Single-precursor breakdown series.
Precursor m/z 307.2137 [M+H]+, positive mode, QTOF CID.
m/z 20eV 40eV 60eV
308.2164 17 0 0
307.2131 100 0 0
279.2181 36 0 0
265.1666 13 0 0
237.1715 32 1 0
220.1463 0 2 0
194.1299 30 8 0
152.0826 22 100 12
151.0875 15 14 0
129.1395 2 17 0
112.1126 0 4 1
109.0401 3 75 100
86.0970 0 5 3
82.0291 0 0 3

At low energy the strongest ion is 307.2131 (C16H27N4O2+), but at high energy 109.0401 (C5H5N2O+) outgrows it.
Assigned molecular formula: C16H26N4O2. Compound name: 4-[3-methyl-1-(propan-2-yl)-1H-pyrazole-4-carbonyl]-3-(2-methylpropyl)piperazin-2-one. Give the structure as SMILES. Cc1nn(C(C)C)cc1C(=O)N1CCNC(=O)C1CC(C)C.
